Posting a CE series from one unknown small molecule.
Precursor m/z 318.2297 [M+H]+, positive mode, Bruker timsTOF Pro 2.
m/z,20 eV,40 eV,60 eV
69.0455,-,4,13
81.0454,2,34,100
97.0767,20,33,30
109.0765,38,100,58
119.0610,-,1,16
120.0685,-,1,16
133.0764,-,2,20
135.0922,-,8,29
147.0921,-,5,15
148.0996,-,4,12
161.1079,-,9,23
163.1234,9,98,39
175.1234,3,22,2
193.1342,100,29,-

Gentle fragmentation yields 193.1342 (C11H17N2O+) as the main ion, while stronger fragmentation makes 81.0454 (C4H5N2+) the main ion.
- List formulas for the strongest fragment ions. 193.1342 C11H17N2O+; 175.1234 C11H15N2+; 163.1234 C10H15N2+; 161.1079 C10H13N2+; 148.0996 C9H12N2+; 147.0921 C9H11N2+; 135.0922 C8H11N2+; 133.0764 C8H9N2+
- Provide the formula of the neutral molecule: C17H27N5O
- Annotation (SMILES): CCn1cc(CNC(c2nccn2CC)C2CCOCC2)cn1
